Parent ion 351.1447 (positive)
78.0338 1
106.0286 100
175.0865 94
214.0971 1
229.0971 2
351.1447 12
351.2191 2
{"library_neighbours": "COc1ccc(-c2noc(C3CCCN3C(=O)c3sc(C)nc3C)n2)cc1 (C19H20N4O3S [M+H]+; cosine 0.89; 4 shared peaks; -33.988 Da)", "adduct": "[M+H]+", "formula": "C19H18N4O3", "fragments": "175.0865 C10H11N2O+, 106.0286 C6H4NO+", "instrument": "Orbitrap ID-X", "collision_energy": "NCE 30%"}
